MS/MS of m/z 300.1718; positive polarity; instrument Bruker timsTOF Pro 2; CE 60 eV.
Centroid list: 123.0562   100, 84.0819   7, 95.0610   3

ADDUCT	[M+H]+
FORMULA	C17H21N3O2
SMILES	Cc1[nH]nc(C(=O)N2CCCC2COc2ccccc2)c1C
